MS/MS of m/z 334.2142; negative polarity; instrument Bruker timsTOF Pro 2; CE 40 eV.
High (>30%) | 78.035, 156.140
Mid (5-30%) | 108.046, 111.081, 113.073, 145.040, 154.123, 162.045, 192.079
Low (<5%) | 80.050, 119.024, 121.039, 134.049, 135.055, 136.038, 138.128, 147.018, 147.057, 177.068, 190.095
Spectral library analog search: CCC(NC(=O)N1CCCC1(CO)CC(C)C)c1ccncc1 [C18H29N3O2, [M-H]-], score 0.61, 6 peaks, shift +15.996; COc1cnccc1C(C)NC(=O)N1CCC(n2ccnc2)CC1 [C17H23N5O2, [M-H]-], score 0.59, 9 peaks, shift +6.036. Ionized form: [M-H]-. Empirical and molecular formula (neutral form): C18H29N3O3. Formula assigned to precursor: C18H28N3O3-. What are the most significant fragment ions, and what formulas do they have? 192.079 C9H10N3O2-, 162.045 C8H6N2O2-, 156.140 C9H18NO-, 154.123 C9H16NO-, 145.040 C8H5N2O-, 111.081 C7H11O-, 108.046 C6H6NO-, 78.035 C5H4N-. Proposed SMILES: COc1cnccc1C(C)NC(=O)N(C)CC1(O)CCCCCC1.
